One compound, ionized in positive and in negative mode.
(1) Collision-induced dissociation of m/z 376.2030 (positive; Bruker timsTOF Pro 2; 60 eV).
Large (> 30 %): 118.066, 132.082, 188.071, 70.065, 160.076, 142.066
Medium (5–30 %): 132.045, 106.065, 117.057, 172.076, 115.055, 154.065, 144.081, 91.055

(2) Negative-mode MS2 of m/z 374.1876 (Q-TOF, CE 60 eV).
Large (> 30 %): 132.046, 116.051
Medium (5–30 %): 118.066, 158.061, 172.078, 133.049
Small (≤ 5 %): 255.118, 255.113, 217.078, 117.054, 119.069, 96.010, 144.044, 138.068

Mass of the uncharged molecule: 375.1957 from 376.2030 as [M+H]+, 375.1949 from 374.1876 as [M-H]-.
Formula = C23H25N3O2
Fragments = from the [M+H]+ precursor, 188.071 C11H10NO2+, 160.076 C10H10NO+, 132.082 C9H10N+, 118.066 C8H8N+, 70.065 C4H8N+
Smiles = C1CC1N1CC(C(=O)Nc2ccccc2CN2CCc3ccccc32)CC1=O
